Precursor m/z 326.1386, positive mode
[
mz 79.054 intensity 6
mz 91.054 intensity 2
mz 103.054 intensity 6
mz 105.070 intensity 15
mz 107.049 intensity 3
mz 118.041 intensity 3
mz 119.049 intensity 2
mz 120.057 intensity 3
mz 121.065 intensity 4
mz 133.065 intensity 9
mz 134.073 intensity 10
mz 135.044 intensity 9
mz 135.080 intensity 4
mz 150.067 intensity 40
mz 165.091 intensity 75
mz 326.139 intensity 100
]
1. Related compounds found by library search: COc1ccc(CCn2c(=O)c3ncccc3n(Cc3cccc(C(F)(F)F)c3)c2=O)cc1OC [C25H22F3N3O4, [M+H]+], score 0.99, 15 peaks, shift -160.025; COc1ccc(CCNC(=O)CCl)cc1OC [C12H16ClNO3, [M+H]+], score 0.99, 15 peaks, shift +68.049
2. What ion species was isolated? [M+H]+
3. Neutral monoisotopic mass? 325.1314
4. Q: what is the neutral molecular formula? C19H19NO4
5. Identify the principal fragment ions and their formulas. 165.091 C10H13O2+, 150.067 C9H10O2+, 135.044 C8H7O2+, 134.073 C9H10O+, 105.070 C8H9+
6. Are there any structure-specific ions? 121.065 = methoxybenzyl
7. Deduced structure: COc1ccc(CCNc2cc(=O)oc3ccccc23)cc1OC
8. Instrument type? Orbitrap ID-X
9. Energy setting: merged NCE 20/45/60
